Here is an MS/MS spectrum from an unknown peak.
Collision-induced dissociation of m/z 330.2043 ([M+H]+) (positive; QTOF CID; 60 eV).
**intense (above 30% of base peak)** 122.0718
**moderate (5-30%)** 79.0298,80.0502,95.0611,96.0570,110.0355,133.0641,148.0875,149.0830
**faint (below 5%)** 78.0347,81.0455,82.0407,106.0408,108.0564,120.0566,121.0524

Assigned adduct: [M+H]+. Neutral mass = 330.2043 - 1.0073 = 329.1970 Da.
Even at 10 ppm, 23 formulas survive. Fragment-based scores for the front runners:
C13H24FN7O2 -1.6 ppm, 100%
C16H23N7O +1.9 ppm, 100%
C14H28N5O2P -3.2 ppm, 100%
Result: C16H23N7O (+1.9 ppm, RDBE 9). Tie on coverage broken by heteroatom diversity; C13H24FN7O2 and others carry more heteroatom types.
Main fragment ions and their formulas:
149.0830 C7H9N4+, loss of C9H15N3O
148.0875 C8H10N3+, loss of C8H14N4O
122.0718 C6H8N3+, loss of C10H16N4O
96.0570 C4H6N3+, loss of C12H18N4O
95.0611 C5H7N2+, loss of C11H17N5O
80.0502 C5H6N+, loss of C11H18N6O
79.0298 C4H3N2+, loss of C12H21N5O
Q: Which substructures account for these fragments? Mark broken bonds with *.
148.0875 *CCN(CC*)c1ncccn1
96.0570 *N(*)c1ncccn1
79.0298 *c1ncccn1
Best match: C1CN(c2ncccn2)CCN1C(=O)Nc1cnn(C(C)(C)C)c1 [C16H23N7O]
